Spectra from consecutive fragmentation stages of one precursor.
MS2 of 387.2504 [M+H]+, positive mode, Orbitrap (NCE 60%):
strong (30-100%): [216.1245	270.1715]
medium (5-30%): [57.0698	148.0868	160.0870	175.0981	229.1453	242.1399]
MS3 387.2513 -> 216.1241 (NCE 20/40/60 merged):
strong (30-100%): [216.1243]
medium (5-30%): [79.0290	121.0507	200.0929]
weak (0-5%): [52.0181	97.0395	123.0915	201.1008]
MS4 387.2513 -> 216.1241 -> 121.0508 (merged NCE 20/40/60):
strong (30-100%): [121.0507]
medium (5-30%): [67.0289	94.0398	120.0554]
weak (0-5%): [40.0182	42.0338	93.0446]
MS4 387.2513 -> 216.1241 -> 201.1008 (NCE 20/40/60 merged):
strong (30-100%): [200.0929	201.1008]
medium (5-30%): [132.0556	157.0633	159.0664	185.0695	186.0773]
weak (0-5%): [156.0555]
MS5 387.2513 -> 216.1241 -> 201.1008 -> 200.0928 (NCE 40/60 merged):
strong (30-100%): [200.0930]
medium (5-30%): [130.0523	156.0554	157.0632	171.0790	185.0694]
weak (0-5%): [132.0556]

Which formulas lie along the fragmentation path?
C20H31N6O2+ -(C9H17NO2)-> C11H14N5+ -(CH3)-> C10H11N5+ -(H)-> C10H10N5+
1. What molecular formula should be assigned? C20H30N6O2
2. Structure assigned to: tert-butyl N-{1-[3-(3,4,5-trimethyl-1H-pyrazol-1-yl)pyrazin-2-yl]piperidin-4-yl}carbamate
3. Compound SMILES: Cc1nn(-c2nccnc2N2CCC(NC(=O)OC(C)(C)C)CC2)c(C)c1C
